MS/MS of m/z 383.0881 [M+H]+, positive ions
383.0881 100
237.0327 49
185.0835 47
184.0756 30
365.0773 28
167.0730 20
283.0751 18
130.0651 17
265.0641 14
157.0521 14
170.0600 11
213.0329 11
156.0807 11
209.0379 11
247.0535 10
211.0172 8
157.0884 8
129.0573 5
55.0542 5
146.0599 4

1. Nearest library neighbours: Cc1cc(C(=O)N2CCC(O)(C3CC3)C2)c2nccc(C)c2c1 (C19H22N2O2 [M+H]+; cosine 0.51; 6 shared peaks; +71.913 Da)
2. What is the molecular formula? C14H17F3N2O5S
3. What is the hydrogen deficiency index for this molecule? 6
4. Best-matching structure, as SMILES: NS(=O)(=O)c1ccc(N2CCCC(OCC(F)(F)F)C2)c(C(=O)O)c1
5. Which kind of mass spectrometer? Orbitrap ID-X
6. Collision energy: merged NCE 15/20/60
